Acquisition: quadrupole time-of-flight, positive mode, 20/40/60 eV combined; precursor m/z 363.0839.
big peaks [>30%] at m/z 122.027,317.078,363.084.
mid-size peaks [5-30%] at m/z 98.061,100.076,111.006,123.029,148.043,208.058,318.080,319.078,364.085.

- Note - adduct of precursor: [M+H]+
- Assigned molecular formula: C11H17F3N2O6S
- Formula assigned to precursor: C11H18F3N2O6S+
- What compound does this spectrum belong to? 2-(N-{[4-(3,3,3-trifluoropropanoyl)morpholin-2-yl]methyl}methanesulfonamido)acetic acid
- What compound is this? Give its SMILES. CS(=O)(=O)N(CC(=O)O)CC1CN(C(=O)CC(F)(F)F)CCO1
